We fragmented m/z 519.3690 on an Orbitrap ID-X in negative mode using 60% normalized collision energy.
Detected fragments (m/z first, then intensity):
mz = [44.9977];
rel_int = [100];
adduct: [M+HCOO]-
neutral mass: 474.3709
precursor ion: C31H51O6-
formula: C30H50O4
rdbe: 6
class: Steroids and steroid derivatives
np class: Terpenoids / Triterpenoids / Cucurbitane triterpenoids
groups: ketone; alcohol; steroid-type tetracycle
smiles: CC(CCC(O)C(C)(C)O)C1CCC2(C)C3CC=C4C(CCC(O)C4(C)C)C3(C)C(=O)CC12C
name: Bryodulcosigenin
reported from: Siraitia grosvenorii
